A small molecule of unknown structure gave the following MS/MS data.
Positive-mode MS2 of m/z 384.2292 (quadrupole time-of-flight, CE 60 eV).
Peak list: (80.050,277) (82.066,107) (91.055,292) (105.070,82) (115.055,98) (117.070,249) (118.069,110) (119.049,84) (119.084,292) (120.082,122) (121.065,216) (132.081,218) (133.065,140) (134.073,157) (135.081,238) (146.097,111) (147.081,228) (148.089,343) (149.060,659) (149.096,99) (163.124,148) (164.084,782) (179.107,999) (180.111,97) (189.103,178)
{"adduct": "[M+H]+", "formula": "C22H29N3O3", "groups": "methoxy; urea; benzene ring; pyridine; piperidine", "smiles": "COc1ccc(C(C)NC(=O)N2CCC(c3ccncc3)CC2)c(C)c1OC"}
